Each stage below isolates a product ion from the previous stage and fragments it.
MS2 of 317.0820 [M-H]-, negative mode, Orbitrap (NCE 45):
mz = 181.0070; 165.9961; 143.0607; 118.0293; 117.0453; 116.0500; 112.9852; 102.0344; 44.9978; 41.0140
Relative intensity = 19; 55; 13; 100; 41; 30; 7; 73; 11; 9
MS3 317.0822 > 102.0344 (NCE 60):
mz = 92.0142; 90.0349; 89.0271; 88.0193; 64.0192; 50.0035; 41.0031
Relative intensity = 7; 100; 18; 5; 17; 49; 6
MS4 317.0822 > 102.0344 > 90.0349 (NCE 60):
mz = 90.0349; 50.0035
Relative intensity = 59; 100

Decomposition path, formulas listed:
C13H13N6O2S- -(C6H9N5O2S)-> C7H4N- -(C)-> C6H4N-
- Elemental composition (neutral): C13H14N6O2S
- Best-matching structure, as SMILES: N#Cc1ccc(S(=O)(=O)NC2CCc3nnnn3CC2)cc1
